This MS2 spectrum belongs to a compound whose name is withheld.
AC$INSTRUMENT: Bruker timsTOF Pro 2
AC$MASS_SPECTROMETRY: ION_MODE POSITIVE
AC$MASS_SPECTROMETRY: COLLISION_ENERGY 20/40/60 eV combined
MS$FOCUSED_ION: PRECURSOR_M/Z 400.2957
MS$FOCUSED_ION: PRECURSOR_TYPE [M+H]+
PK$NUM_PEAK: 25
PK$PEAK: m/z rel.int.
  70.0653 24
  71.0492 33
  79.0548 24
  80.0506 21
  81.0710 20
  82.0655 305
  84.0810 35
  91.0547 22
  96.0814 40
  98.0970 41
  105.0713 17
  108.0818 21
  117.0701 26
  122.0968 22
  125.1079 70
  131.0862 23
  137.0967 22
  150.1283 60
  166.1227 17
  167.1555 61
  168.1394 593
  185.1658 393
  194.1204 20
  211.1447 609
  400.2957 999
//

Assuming [M+H]+, subtracting the adduct gives 400.2957 - 1.0073 = 399.2884 Da for the neutral.
Elemental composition C24H37N3O2 (-0.4 ppm, RDBE 8), picked from 22 formulas within 10 ppm.
Reading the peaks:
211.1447 C11H19N2O2+, loss of C13H19N
185.1658 C10H21N2O+, loss of C14H17NO
168.1394 C10H18NO+, loss of C14H20N2O
125.1079 C7H13N2+, loss of C17H25NO2
82.0655 C5H8N+, loss of C19H30N2O2
The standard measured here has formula C24H37N3O2 and structure CC1(C)CCC(CNC(=O)N2CCC(C3OCCCC3N)CC2)c2ccccc21.
